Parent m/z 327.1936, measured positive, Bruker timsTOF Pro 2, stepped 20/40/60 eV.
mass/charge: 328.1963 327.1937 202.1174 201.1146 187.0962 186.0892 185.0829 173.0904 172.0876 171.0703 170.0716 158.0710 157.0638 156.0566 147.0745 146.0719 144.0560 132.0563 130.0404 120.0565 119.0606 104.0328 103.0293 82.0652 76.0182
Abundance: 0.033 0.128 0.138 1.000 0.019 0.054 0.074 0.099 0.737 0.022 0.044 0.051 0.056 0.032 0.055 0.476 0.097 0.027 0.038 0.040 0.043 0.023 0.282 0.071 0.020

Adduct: [M+H]+
Neutral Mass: 326.1855
Formula: C17H22N6O
Groups: tertiary amine, nitrile, pyridine, piperazine
Smiles: C(C)(C)(C)c1nc(CN2CCN(c3cc(C#N)ccn3)CC2)no1
